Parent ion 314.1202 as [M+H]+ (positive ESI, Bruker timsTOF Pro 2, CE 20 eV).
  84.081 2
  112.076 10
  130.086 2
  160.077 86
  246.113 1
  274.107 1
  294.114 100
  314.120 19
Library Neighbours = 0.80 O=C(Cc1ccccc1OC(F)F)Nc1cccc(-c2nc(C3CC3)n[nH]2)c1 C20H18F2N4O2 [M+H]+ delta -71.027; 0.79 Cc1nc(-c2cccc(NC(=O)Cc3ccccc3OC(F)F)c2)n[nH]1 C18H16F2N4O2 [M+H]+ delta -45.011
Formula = C15H17F2NO4
Groups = carboxylic acid, amide, benzene ring, pyrrolidine
Smiles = CC1(C(=O)O)CCN(C(=O)Cc2ccccc2OC(F)F)C1
